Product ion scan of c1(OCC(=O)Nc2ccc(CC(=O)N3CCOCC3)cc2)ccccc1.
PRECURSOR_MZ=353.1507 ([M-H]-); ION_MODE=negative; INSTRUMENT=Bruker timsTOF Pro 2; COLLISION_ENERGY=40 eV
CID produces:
(93.0352, 100) C6H5O-
(181.0887, 11)
(220.0982, 16)
(295.1456, 48) C18H19N2O2-
CCS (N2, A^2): 192.9
